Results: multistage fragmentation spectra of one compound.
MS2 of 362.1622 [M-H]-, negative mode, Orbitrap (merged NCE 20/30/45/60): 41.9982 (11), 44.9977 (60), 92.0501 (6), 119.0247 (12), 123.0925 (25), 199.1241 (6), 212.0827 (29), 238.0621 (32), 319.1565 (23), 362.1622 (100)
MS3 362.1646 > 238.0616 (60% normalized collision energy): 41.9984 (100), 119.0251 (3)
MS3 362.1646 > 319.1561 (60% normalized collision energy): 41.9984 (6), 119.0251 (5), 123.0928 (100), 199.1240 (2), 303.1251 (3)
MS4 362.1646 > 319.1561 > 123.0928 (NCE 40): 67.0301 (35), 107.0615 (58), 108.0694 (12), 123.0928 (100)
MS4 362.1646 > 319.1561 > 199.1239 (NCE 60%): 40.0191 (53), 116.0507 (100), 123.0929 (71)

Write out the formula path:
C20H20N5O2- -(C7H12N2)-> C13H8N3O2-
C20H20N5O2- -(CHNO)-> C19H19N4O- -(C12H8N2O)-> C7H11N2-
Question: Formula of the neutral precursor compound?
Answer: C20H21N5O2
Question: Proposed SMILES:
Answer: c1(C(=O)Nc2cccc(C(=O)Nc3ccncc3)c2)cc(C(C)(C)C)[nH]n1
